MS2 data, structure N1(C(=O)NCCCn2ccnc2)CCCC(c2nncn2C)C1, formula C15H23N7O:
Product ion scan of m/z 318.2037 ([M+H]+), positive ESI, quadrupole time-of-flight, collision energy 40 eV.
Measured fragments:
strong (>30%): 150.103 193.109
medium (5-30%): 138.103 152.083 167.130 250.167
Collision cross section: 168.1
